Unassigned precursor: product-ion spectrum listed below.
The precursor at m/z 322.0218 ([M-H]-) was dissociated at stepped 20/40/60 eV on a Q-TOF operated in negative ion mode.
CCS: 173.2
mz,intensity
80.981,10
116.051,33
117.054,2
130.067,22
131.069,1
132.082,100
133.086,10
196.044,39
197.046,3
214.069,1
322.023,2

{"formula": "C14H13NO4S2", "smiles": "CC1Cc2ccccc2N1S(=O)(=O)c1cc(C(=O)O)cs1"}
